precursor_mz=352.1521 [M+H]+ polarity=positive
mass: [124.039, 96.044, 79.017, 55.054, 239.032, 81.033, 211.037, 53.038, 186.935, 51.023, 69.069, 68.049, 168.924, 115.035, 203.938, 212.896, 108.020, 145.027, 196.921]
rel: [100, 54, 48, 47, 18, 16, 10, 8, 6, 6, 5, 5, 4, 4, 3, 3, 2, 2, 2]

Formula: C16H21F4NO3
Fragments: 239.032 C9H7F4O3+; 124.039 C6H6NO2+; 96.044 C5H6NO+; 79.017 C5H3O+; 55.054 C4H7+
Rdbe: 5
Smiles: FC(F)(COCc1ccc(C(=O)NC2CCCCCC2)o1)C(F)F
Name: N-cycloheptyl-5-[(2,2,3,3-tetrafluoropropoxy)methyl]-2-furamide
Instrument: Orbitrap ID-X
Collision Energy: NCE 60%
